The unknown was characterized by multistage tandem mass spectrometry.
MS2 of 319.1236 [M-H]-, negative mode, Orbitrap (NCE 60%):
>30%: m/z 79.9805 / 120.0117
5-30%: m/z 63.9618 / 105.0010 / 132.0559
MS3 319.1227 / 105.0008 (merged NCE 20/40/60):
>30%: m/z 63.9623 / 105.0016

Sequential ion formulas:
C15H19N4O2S-, minus C12H14N4 gives C3H5O2S-
What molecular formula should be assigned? C15H20N4O2S
Give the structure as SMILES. Cc1ccc(C#N)c(N2CCCC(NS(=O)(=O)C3CC3)C2)n1
